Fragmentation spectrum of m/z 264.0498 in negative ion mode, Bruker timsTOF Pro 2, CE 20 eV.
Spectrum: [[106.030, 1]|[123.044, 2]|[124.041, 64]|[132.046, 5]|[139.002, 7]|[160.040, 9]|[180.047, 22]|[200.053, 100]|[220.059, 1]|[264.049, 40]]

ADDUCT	[M-H]-
FORMULA	C10H10F3NO4
SMILES	Cc1ccc(C(=O)NC(CC(=O)O)C(F)(F)F)o1
